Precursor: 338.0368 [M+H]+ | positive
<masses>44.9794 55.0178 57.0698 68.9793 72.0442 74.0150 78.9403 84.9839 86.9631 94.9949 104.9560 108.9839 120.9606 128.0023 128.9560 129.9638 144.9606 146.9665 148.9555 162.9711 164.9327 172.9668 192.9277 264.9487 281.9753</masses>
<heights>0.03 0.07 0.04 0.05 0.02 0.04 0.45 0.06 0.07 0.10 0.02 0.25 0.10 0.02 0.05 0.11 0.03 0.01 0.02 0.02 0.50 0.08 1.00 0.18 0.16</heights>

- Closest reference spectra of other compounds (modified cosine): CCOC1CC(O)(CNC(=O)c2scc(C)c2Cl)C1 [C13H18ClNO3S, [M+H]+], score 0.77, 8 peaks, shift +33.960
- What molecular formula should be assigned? C13H17Cl2NO3S
- Can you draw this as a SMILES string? CC(C)(C)NC(=O)CCS(=O)(=O)c1cc(Cl)ccc1Cl
- Instrument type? Orbitrap ID-X, MSn scans merged into one pseudo-MS2
- Collision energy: merged NCE 20/30/40/60
